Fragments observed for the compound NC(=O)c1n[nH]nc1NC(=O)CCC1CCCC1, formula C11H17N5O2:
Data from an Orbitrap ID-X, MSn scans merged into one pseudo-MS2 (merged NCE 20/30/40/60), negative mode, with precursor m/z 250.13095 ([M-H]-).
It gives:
250.13029	999	C11H16N5O2-
207.12489	976	C10H15N4O-
83.03620	550	C2H3N4-
126.04180	544	C3H4N5O-
41.99827	480	CNO-
41.01430	178
140.10794	64	C8H14NO-
165.10323	60
66.00939	43	C2N3-
82.01709	29
